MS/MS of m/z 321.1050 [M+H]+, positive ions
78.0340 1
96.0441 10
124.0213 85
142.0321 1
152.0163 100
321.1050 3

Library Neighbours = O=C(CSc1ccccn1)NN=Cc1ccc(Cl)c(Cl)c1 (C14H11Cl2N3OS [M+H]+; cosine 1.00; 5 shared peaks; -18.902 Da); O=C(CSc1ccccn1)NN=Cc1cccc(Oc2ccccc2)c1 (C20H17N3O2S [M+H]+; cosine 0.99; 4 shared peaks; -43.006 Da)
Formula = C19H16N2OS
Fragments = 152.0163 C7H6NOS+, 124.0213 C6H6NS+
Rdbe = 13
Smiles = O=C(CSc1ccccn1)N(c1ccccc1)c1ccccc1
Instrument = Orbitrap ID-X
Collision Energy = NCE 15/20/60 merged
